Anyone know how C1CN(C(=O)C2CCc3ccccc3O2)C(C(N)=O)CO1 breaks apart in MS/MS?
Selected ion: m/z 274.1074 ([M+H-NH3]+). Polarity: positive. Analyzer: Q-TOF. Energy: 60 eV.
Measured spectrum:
75.0222 (13), 77.0391 (39), 90.0351 (100), 105.0693 (23)
CCS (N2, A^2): 164.6
